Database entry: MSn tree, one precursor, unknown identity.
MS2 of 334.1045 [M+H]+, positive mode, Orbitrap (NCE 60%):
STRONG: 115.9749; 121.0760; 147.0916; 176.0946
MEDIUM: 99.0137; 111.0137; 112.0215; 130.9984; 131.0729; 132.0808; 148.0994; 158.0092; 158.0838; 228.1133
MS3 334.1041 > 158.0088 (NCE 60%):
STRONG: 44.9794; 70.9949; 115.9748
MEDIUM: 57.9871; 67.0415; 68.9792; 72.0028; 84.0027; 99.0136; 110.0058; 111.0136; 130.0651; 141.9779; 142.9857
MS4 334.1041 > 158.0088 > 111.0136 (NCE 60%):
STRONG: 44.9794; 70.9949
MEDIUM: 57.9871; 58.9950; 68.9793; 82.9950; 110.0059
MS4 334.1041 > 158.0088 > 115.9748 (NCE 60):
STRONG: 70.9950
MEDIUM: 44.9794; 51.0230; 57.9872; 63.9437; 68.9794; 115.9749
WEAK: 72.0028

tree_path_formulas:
C16H20N3OS2+ -(C10H12N2O)-> C6H8NS2+ -(CH3S)-> C5H5NS+
C16H20N3OS2+ -(C10H12N2O)-> C6H8NS2+ -(C2H4N)-> C4H4S2+
{"formula": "C16H19N3OS2", "smiles": "CSCc1cnc(CNc2ccc3c(c2)CCCC(=O)N3)s1"}
